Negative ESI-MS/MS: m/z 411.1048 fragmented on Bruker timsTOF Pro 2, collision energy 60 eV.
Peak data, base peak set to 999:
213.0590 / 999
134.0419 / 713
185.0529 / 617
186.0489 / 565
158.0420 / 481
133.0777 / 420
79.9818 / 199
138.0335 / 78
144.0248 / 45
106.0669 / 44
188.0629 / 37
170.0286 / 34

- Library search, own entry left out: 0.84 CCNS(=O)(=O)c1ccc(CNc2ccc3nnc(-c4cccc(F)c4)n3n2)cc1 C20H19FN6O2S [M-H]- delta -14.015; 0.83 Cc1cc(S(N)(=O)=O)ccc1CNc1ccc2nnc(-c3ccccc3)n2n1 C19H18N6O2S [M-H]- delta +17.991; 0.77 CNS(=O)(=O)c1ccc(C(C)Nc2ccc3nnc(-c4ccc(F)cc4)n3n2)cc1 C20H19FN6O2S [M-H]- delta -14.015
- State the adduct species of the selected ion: [M-H]-
- Composition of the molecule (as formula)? C19H17FN6O2S
- Precursor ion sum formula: C19H16FN6O2S-
- Structure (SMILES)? Cc1cc(CNc2ccc3nnc(-c4ccc(F)cc4)n3n2)ccc1S(N)(=O)=O
- Which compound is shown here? 4-({[3-(4-fluorophenyl)-[1,2,4]triazolo[4,3-b]pyridazin-6-yl]amino}methyl)-2-methylbenzene-1-sulfonamide
